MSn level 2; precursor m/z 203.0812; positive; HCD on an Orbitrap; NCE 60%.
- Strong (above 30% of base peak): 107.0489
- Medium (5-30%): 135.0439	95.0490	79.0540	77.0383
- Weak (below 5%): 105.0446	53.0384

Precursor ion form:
[M+H]+
Formula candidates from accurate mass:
C11H10N2O2 (-1.5 ppm), C8H14ClF3 (+1.5 ppm), C6H10F4N2O (+4.9 ppm); 4 CHNOPSFCl formulas within 5 ppm
Provide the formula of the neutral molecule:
C11H10N2O2
Annotated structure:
c1cc(Cn2ccnc2)ccc1C(=O)O
Title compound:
4-(1H-imidazol-1-ylmethyl)benzoic acid
